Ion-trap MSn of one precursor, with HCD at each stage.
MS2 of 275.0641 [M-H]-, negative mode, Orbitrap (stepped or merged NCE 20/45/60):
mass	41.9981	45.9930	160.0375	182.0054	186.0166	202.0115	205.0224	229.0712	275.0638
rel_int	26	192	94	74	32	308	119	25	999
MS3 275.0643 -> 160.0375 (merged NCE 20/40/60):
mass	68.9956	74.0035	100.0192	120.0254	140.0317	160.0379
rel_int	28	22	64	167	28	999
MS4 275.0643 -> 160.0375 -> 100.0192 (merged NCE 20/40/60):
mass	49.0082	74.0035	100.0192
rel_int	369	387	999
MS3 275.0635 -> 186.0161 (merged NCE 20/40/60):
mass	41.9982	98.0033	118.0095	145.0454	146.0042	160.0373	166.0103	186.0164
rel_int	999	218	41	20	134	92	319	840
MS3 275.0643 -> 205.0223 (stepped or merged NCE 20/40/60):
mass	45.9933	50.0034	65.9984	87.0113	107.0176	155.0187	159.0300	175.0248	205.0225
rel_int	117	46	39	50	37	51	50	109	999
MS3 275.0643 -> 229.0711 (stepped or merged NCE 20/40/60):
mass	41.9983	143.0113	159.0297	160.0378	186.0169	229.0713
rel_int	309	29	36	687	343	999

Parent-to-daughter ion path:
C11H10F3N2O3- -(C4H5NO3)-> C7H5F3N- -(F3H3)-> C7H2N-
C11H10F3N2O3- -(CH7FO2)-> C10H3F2N2O-
C11H10F3N2O3- -(NO2)-> C11H10F3NO-
{"formula": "C11H11F3N2O3", "class": "Benzenoids > Benzene and substituted derivatives > Trifluoromethylbenzenes", "smiles": "CC(C)C(=O)Nc1ccc([N+](=O)[O-])c(C(F)(F)F)c1", "name": "flutamide"}
